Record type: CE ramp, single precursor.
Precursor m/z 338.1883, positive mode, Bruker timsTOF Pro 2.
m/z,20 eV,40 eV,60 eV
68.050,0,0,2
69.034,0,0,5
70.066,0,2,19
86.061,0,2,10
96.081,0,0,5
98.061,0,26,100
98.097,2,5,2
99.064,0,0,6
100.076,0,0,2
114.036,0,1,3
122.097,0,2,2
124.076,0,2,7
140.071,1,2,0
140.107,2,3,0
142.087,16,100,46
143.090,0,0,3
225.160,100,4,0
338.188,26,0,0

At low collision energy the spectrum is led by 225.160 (C12H21N2O2+); at high energy, 98.061 (C5H8NO+) takes over.
1. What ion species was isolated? [M+H]+
2. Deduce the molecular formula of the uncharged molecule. C17H24FN3O3
3. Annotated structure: N1(CC(O)CN2CCC(Oc3ncccc3F)CC2)CCCC1=O
4. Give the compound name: 1-(3-{4-[(3-fluoropyridin-2-yl)oxy]piperidin-1-yl}-2-hydroxypropyl)pyrrolidin-2-one
